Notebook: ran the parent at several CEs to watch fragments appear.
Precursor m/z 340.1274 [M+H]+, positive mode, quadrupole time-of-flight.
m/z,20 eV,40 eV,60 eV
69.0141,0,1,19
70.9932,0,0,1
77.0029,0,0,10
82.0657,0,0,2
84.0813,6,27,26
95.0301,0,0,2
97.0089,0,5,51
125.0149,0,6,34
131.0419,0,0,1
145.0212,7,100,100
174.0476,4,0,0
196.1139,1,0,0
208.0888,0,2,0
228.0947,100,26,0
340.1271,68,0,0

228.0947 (C10H12F2N3O+) rules the low-energy spectrum, and 145.0212 (C5H3F2N2O+) rules the high-energy one.
{"formula": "C16H16F3N3O2", "smiles": "c1c(C(=O)N2CCCC2COc2ccc(F)cc2)n[nH]c1C(F)F"}
